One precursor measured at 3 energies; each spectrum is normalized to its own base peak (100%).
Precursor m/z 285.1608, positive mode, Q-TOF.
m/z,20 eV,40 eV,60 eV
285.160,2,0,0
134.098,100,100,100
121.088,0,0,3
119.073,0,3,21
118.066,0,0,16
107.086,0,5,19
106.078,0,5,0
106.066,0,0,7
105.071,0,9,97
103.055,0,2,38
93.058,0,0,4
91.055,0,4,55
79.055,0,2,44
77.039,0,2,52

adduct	[M+H]+
fragments	134.098 C9H12N+, 119.073 C8H9N+, 118.066 C8H8N+, 107.086 C8H11+, 105.071 C8H9+, 103.055 C8H7+, 91.055 C7H7+, 79.055 C6H7+
formula	C17H20N2O2
smiles	COc1ccc(NC(=O)CNc2cc(C)cc(C)c2)cc1
